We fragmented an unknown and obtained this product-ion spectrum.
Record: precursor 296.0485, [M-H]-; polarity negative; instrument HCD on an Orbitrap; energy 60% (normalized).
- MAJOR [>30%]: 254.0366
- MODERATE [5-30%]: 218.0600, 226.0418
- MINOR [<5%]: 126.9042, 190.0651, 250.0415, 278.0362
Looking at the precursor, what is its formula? C17H11ClNO2-. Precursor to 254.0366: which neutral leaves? C2H2O. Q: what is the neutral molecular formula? C17H12ClNO2. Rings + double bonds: 12. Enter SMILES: CC(=O)c1c(-c2ccccc2)c2cc(Cl)ccc2[nH]c1=O.
